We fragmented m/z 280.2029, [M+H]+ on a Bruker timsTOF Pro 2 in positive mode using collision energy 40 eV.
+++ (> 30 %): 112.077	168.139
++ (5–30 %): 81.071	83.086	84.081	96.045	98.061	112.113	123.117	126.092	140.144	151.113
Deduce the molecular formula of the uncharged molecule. C15H25N3O2
Anything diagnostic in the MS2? 84.081 = tetrahydropyridinium (piperidine type)
Annotated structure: C1(CC(C)C)CCCCN1C(=O)NCc1ncoc1C
